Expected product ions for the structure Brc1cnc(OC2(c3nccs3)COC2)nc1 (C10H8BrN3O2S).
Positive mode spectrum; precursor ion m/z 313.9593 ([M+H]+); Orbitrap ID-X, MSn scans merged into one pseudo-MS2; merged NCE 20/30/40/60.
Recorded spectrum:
INTENSE [> 30 %] at m/z 58.995; 140.016 [C6H6NOS+].
MODERATE [5–30 %] at m/z 57.987; 110.006 [C5H4NS+]; 111.014 [C5H5NS+]; 112.021 [C5H6NS+]; 124.021 [C6H6NS+]; 174.950 [C4H4BrN2O+].
FAINT [≤ 5 %] at m/z 54.034; 68.049; 295.949 [C10H7BrN3OS+]; 313.959 [C10H9BrN3O2S+].
